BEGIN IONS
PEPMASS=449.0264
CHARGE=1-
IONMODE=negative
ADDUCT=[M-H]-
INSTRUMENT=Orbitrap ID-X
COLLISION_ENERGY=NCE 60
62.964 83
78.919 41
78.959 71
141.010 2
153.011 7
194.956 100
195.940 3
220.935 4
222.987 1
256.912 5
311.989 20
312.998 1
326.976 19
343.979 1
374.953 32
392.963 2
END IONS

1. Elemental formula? C19H20BrN2O4P
2. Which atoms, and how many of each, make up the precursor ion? C19H19BrN2O4P-
3. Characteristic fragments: 78.959 = metaphosphate; 78.919 = bromide
4. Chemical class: Benzene and substituted derivatives / Anilides
5. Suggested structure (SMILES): CCOP(=O)(Cc1ccc(C(=O)Nc2ccc(Br)cc2C#N)cc1)OCC
6. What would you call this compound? Ibrolipim
